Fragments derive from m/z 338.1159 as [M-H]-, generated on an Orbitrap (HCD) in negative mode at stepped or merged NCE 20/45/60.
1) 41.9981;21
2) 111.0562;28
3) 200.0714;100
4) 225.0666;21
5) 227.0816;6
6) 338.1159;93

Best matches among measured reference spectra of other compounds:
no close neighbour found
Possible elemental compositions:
C13H20F3N3O2S (+1.0 ppm), C9H22N7O3PS (-3.2 ppm), C18H17N3O4 (+3.7 ppm); 29 CHNOPSFCl formulas within 5 ppm
Neutral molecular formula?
C18H17N3O4
Rings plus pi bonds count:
12
In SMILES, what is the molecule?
Cc1noc(NC(=O)c2c(O)c3cccc4c3n(c2=O)CCC4)c1C
